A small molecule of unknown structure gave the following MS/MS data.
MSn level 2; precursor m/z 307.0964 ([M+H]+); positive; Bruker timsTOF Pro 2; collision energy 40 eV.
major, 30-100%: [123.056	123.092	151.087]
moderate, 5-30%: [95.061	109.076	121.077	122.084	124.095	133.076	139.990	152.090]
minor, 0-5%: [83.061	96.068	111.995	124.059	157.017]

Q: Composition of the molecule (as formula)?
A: C14H15ClN4O2
Q: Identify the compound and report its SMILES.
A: C1(NC(=O)c2ccncc2Cl)(c2nc(C)c[nH]2)CCOC1
Q: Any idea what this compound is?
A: 3-chloro-N-[3-(4-methyl-1H-imidazol-2-yl)oxolan-3-yl]pyridine-4-carboxamide
